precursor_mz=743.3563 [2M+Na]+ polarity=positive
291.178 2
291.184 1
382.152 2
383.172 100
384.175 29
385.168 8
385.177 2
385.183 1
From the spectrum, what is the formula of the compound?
C15H28N4O4S
Top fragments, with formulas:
383.172 C15H28N4NaO4S+
MS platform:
Bruker timsTOF Pro 2
Which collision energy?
60 eV
Collision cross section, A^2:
263.4
